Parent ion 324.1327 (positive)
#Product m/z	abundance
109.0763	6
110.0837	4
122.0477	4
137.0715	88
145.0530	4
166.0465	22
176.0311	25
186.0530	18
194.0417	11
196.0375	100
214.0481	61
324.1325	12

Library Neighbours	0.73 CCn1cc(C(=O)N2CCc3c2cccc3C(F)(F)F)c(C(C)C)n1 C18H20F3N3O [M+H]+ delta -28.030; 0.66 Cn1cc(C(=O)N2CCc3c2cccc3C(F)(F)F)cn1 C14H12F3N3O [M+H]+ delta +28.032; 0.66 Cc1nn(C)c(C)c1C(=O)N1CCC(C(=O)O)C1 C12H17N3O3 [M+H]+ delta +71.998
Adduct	[M+H]+
Candidate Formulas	C13H17F4N3O2 (-0.8 ppm), C16H16F3N3O (+2.7 ppm), C10H19ClFN7O2 (-5.7 ppm), C11H19F2N5O2S (+8.3 ppm); 43 CHNOPSFCl formulas within 10 ppm
Formula	C16H16F3N3O
Smiles	Cc1nn(C)c(C)c1C(=O)N1CCc2c1cccc2C(F)(F)F
Name	4-(trifluoromethyl)-1-(1,3,5-trimethyl-1H-pyrazole-4-carbonyl)-2,3-dihydro-1H-indole
Instrument	Bruker timsTOF Pro 2
Collision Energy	40 eV
Ccs	175.1
